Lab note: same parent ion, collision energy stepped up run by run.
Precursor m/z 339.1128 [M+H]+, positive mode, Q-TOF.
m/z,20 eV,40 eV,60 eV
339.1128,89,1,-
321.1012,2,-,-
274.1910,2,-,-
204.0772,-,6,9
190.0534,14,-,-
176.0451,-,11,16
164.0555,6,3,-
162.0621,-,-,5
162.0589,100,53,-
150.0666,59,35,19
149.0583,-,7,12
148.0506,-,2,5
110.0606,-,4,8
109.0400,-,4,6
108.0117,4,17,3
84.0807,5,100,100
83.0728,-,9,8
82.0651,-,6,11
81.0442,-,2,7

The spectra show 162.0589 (C6H12NO2S+) as the strongest signal at low energy, with 84.0807 (C5H10N+) taking its place at high energy.
{"fragments": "190.0534 C7H12NO3S+, 176.0451 C8H6N3O2+, 162.0589 C6H12NO2S+, 150.0666 C7H8N3O+, 108.0117 C2H6NO2S+, 84.0807 C5H10N+, 82.0651 C5H8N+", "formula": "C14H18N4O4S", "smiles": "Cc1noc2ncc(NC(=O)C3CCCN(S(C)(=O)=O)C3)cc12", "name": "1-methanesulfonyl-N-{3-methyl-[1,2]oxazolo[5,4-b]pyridin-5-yl}piperidine-3-carboxamide"}
